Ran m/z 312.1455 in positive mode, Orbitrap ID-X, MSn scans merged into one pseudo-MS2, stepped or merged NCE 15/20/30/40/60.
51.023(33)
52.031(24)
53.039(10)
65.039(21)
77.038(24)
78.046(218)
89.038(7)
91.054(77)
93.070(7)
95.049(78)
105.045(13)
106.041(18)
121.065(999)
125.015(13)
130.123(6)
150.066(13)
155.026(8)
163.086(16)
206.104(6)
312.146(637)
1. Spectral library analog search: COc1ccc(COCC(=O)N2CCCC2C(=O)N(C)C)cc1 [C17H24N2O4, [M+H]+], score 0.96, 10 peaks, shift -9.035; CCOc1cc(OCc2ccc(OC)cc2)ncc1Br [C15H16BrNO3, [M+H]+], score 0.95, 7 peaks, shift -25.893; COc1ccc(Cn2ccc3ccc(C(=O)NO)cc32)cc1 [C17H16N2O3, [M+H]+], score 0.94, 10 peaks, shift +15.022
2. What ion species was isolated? [M+H]+
3. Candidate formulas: C16H17N5O2 (0.0 ppm), C11H18ClN9 (+2.7 ppm), C10H23Cl2N7 (-3.1 ppm), C11H17F4N5O (+4.2 ppm), C15H21NO6 (+4.3 ppm); 14 CHNOPSFCl formulas within 5 ppm
4. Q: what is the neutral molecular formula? C16H17N5O2
5. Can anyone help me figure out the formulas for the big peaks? 121.065 C8H9O+, 95.049 C6H7O+, 91.054 C7H7+, 78.046 C6H6+
6. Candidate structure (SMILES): COc1ccc(Cc2noc(C3CCc4ncnn4C3)n2)cc1
